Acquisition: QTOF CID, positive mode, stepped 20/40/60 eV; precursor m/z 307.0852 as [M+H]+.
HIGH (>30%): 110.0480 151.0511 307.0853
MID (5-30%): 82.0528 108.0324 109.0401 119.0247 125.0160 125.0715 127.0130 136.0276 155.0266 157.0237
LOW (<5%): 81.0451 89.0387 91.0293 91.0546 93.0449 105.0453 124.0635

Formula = C15H15ClN2O3
Smiles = COc1ccc(NC(=O)Cc2cc(Cl)ccc2OC)cn1
